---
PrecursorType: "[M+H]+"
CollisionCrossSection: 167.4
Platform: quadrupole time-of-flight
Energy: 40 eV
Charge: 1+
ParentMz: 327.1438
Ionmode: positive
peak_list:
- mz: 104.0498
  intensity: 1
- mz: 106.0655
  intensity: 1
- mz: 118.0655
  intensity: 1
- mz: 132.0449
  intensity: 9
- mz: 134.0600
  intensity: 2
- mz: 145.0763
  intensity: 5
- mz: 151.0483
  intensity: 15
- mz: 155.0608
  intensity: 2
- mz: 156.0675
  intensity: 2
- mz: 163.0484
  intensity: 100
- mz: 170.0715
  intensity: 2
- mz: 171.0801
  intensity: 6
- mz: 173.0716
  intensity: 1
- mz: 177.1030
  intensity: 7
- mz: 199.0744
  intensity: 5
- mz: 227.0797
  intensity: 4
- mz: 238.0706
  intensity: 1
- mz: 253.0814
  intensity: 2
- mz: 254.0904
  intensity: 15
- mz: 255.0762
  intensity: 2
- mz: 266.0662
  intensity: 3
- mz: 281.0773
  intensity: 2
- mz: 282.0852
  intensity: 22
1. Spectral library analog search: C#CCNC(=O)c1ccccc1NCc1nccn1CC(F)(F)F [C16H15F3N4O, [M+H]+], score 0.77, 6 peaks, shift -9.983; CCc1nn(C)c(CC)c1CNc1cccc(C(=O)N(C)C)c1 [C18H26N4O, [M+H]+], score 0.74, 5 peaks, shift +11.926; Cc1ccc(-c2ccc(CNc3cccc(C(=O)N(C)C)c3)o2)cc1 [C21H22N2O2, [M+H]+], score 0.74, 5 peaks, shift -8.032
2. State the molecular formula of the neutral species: C15H17F3N4O
3. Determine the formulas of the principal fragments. 282.0852 C13H11F3N3O+, 266.0662 C13H9F3N2O+, 254.0904 C12H11F3N3+, 177.1030 C10H13N2O+, 163.0484 C6H6F3N2+, 151.0483 C5H6F3N2+, 145.0763 C9H9N2+, 132.0449 C8H6NO+
4. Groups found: amide, aniline nitrogen, benzene ring, imidazole, trifluoromethyl
5. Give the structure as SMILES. C(=O)(c1cccc(NCc2nccn2CC(F)(F)F)c1)N(C)C
